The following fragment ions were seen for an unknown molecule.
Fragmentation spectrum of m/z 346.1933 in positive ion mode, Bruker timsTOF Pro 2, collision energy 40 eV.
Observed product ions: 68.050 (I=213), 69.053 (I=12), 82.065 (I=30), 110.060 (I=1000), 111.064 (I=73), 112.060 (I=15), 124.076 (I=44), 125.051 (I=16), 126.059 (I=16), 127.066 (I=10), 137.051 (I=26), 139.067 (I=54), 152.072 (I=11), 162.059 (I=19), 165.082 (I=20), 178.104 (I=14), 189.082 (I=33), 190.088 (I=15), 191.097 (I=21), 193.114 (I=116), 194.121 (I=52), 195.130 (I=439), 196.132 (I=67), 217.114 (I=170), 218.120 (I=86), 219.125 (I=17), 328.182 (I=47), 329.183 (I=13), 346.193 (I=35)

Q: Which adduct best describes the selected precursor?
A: [M+H]+
Q: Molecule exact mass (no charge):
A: 345.1853
Q: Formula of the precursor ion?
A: C19H25FN3O2+
Q: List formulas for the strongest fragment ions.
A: 328.182 C19H23FN3O+; 217.114 C13H14FN2+; 195.130 C11H16FN2+; 193.114 C11H14FN2+; 139.067 C7H8FN2+; 124.076 C7H10NO+; 110.060 C6H8NO+; 68.050 C4H6N+
Q: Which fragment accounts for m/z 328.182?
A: C19H23FN3O+
Q: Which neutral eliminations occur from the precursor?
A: H2O (water) to 328.182
Q: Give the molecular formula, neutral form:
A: C19H24FN3O2
Q: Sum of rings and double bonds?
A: 9
Q: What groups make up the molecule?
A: amide, aniline nitrogen, benzene ring, piperidine, aryl fluoride
Q: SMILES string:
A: Cc1noc(C)c1CCC(=O)Nc1cc(F)ccc1N1CCCCC1
